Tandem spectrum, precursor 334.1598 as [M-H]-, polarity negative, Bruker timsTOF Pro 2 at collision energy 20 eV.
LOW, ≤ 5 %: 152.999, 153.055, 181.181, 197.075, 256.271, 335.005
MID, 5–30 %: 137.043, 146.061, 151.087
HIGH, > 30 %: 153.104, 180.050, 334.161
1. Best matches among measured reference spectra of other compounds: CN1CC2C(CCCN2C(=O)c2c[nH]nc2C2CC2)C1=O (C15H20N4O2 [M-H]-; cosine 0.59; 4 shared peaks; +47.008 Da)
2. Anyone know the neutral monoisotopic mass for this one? 335.1667
3. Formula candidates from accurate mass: C17H25N3O2S (+1.0 ppm), C14H26FN3O3S (-2.4 ppm), C14H23F2N3O4 (+4.2 ppm), C15H24F3N3S (+8.3 ppm); 36 CHNOPSFCl formulas within 10 ppm
4. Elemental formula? C17H25N3O2S
5. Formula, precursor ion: C17H24N3O2S-
6. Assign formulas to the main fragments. 180.050 C9H10NOS-, 153.104 C8H13N2O-, 151.087 C8H11N2O-, 137.043 C8H9S-
7. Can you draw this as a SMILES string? CCC(NC(=O)N1CCCC2C(=O)N(C)CC21)c1csc(C)c1
